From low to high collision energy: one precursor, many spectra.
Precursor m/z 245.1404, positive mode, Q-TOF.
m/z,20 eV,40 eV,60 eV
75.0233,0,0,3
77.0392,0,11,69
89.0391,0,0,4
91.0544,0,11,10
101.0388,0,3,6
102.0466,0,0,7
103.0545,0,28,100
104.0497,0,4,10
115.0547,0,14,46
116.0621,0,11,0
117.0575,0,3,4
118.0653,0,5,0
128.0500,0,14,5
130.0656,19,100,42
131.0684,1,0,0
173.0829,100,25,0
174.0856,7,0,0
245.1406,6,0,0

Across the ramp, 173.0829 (C9H9N4+) is the base peak at the low end and 103.0545 (C8H7+) at the high end.
Q: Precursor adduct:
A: [M+H]+
Q: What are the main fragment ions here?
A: 173.0829 C9H9N4+; 103.0545 C8H7+; 91.0544 C7H7+; 77.0392 C6H5+
Q: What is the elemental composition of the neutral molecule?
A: C13H16N4O
Q: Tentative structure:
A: CC(C)(O)Cn1nnnc1C=Cc1ccccc1
